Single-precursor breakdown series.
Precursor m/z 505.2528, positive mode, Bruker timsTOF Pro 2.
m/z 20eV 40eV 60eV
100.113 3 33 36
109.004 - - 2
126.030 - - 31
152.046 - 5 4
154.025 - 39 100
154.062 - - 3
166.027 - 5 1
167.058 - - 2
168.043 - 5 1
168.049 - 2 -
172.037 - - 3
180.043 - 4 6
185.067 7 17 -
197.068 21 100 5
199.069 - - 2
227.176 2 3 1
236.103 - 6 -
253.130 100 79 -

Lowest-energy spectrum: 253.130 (C11H17N4O3+) on top. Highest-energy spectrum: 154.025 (C5H4N3O3+) on top.
{"adduct": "[2M+H]+", "formula": "C11H16N4O3", "smiles": "CN(C(=O)c1[nH]c(=O)[nH]c(=O)c1N)C1CC1(C)C"}
